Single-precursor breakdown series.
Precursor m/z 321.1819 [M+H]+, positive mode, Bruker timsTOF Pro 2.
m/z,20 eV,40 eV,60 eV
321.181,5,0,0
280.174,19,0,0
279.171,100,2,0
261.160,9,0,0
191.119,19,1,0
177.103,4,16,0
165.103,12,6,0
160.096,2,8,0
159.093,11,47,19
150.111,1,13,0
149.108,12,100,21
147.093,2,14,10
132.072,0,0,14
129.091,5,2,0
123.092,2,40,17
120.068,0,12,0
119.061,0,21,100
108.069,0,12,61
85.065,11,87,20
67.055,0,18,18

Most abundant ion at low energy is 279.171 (C15H23N2O3+); at high energy it is 119.061 (C7H7N2+).
Q: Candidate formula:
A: C17H24N2O4
Q: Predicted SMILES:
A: CC(=O)N(C)c1ccccc1NC(=O)C(C)OCC1CCCO1
